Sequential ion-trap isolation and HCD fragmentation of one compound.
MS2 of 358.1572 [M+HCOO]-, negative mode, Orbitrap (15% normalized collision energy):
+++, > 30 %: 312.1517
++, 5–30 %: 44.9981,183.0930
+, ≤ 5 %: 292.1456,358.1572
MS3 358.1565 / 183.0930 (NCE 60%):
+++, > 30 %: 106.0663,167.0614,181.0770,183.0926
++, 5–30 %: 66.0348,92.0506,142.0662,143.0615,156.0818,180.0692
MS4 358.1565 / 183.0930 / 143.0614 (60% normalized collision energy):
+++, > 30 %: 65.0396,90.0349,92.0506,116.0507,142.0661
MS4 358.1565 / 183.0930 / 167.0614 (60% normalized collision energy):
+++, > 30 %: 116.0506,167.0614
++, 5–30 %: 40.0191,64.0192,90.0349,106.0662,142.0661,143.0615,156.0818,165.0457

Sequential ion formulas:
C19H21FN3O3-, minus C7H10FNO3 gives C12H11N2-, minus C3H4 gives C9H7N2-
C19H21FN3O3-, minus C7H10FNO3 gives C12H11N2-, minus CH4 gives C11H7N2-
1. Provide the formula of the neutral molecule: C18H20FN3O
2. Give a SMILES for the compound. Cc1cc(NC(=O)NC2CC(C)(F)C2)ccc1-c1ccncc1
